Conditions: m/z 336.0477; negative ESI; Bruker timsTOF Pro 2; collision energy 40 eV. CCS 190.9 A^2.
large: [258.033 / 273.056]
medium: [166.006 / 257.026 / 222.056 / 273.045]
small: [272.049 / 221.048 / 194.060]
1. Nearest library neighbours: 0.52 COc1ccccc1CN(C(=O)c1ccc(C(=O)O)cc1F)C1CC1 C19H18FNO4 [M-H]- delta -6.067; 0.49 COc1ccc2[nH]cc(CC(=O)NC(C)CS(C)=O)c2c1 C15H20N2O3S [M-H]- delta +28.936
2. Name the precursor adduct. [M-H]-
3. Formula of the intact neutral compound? C16H16ClNO3S
4. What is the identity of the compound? N-[4-chloro-3-(methanesulfinylmethyl)phenyl]-4-methoxybenzamide
5. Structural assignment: COc1ccc(C(=O)Nc2ccc(Cl)c(CS(C)=O)c2)cc1
